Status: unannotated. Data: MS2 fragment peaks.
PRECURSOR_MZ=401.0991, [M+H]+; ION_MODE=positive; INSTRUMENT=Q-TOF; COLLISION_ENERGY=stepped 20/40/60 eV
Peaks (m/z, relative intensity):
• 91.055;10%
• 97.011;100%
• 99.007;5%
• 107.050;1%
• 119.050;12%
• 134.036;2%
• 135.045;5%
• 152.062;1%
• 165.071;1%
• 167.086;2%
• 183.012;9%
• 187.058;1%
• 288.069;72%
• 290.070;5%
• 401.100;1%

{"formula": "C20H20N2O3S2", "smiles": "Cc1ccc(S(=O)(=O)NCc2ccccc2)cc1C(=O)NCc1cccs1"}
